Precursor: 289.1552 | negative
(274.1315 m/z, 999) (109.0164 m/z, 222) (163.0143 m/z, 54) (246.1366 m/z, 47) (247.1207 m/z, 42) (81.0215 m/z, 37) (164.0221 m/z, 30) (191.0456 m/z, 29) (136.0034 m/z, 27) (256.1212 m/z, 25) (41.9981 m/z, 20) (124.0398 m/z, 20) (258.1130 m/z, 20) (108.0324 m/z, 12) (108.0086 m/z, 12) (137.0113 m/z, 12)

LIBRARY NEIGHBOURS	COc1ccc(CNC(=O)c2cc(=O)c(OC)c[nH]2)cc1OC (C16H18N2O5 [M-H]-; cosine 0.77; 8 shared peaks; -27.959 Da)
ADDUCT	[M-H]-
NEUTRAL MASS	290.1630
FORMULA	C16H22N2O3
FRAGMENTS	274.1315 C15H18N2O3-, 247.1207 C14H17NO3-, 246.1366 C14H18N2O2-, 164.0221 C7H4N2O3-, 163.0143 C7H3N2O3-, 109.0164 C5H3NO2-, 81.0215 C4H3NO-
DIAGNOSTIC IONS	41.9981 = cyanate
GROUPS	amide; methoxy; pyridine
SMILES	C1CCC(C2CC2NC(=O)c2cc(=O)c(OC)c[nH]2)CC1
INSTRUMENT	Orbitrap ID-X
COLLISION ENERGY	NCE 45
